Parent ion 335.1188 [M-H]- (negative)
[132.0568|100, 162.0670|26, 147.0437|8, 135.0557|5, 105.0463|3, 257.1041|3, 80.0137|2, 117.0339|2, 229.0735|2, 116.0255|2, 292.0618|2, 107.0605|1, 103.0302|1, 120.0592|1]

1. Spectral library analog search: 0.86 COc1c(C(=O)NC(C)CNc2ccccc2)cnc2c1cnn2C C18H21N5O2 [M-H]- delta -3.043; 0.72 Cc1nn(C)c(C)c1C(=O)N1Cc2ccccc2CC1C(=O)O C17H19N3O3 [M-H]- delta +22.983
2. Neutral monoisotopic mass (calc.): 336.1256
3. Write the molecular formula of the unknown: C15H20N4O3S
4. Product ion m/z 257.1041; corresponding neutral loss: C2H6OS
5. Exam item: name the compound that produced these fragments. N-[(1-methanesulfinylcyclobutyl)methyl]-4-methoxy-1-methyl-1H-pyrazolo[3,4-b]pyridine-5-carboxamide
6. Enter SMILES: COc1c(C(=O)NCC2(S(C)=O)CCC2)cnc2c1cnn2C
7. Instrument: Bruker timsTOF Pro 2
8. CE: 40 eV
9. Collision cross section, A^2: 181.5
